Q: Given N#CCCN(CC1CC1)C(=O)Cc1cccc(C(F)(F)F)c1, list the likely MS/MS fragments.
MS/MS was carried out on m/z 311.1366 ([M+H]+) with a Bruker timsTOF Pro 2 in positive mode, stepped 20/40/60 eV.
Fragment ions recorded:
[
(96.0814,29) = C6H10N+
(108.0816,67)
(109.0455,19)
(125.1081,37) = C7H13N2+
(159.0424,100) = C8H6F3+
(237.0835,25) = C12H11F2N2O+
(291.1307,20) = C16H17F2N2O+
(311.1368,89) = C16H18F3N2O+
]
